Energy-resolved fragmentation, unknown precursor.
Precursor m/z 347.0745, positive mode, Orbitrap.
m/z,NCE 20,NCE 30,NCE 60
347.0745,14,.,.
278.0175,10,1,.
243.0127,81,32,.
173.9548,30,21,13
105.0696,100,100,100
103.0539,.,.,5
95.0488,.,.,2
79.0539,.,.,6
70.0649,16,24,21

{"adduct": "[M+H]+", "fragments": "243.0127 C9H12BrN2O+; 173.9548 C5H5BrNO+; 105.0696 C8H9+; 70.0649 C4H8N+", "formula": "C17H19BrN2O", "smiles": "c1ccccc1C(C)N1CCC(Oc2ccncc2Br)C1"}
